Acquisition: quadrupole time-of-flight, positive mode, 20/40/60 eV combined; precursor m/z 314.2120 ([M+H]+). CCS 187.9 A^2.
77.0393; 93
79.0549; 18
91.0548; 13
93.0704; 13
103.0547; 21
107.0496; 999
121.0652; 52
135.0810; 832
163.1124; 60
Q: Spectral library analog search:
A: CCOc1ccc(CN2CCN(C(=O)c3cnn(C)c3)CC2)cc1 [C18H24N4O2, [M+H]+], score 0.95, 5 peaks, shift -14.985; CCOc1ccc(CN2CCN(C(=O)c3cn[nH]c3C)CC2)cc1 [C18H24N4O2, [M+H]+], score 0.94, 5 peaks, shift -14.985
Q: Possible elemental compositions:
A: C15H30F3NS (-1.2 ppm), C20H27NO2 (+1.7 ppm), C15H28ClN5 (+4.5 ppm), C18H26F3N (+9.5 ppm); 16 CHNOPSFCl formulas within 10 ppm
Q: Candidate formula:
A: C20H27NO2
Q: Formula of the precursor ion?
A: C20H28NO2+
Q: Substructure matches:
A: secondary amine, benzene ring
Q: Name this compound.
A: [(4-ethoxyphenyl)methyl]({1-[3-(propan-2-yloxy)phenyl]ethyl})amine
Q: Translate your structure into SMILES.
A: CCOc1ccc(CNC(C)c2cccc(OC(C)C)c2)cc1
